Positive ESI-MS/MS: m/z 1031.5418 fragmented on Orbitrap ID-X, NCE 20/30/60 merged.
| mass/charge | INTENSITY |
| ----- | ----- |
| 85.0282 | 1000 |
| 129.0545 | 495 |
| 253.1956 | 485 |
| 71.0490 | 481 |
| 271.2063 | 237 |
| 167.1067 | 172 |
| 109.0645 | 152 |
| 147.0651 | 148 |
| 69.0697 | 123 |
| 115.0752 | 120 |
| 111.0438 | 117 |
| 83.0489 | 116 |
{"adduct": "[M+H-H2O]+", "formula": "C51H84O22", "fragments": "147.0651 C6H11O4+, 129.0545 C6H9O3+, 111.0438 C6H7O2+, 85.0282 C4H5O2+, 83.0489 C5H7O+, 71.0490 C4H7O+, 69.0697 C5H9+", "groups": "alcohol; glycoside; steroid-type tetracycle", "smiles": "C1CC2(C)C(=CCC3C2CCC2(C)C3CC3OC(O)(CCC(C)COC4OC(CO)C(O)C(O)C4O)C(C)C32)CC1OC1OC(CO)C(OC2OC(C)C(O)C(O)C2O)C(O)C1OC1OC(C)C(O)C(O)C1O", "name": "Protodioscin"}
